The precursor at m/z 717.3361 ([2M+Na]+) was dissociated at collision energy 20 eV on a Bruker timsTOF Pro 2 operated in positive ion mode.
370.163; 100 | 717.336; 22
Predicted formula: C19H25NO5.
